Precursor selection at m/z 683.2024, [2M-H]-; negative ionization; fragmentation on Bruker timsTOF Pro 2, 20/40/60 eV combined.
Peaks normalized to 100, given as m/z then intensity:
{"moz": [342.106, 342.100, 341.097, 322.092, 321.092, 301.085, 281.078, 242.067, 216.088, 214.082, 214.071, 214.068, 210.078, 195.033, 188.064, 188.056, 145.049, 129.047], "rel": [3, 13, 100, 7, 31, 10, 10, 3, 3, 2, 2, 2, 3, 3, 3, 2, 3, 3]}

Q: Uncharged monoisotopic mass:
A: 342.1052
Q: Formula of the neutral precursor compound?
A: C13H13F3N6O2
Q: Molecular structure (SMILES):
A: CC(NC(=O)c1ccnc(-n2cncn2)c1)C(=O)NCC(F)(F)F
